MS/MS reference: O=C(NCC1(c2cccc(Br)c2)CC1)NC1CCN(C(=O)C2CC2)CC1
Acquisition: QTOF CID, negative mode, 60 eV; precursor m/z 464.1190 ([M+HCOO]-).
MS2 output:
- HIGH (above 30% of base peak): 78.919
- MID (5-30%): 167.119,217.043
- LOW (below 5%): 157.043
